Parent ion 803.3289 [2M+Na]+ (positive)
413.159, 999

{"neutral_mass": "390.1692", "formula": "C22H22N4O3", "precursor_ion": "C44H44N8NaO6+", "instrument": "Bruker timsTOF Pro 2", "collision_energy": "40 eV", "ccs": "276.6"}
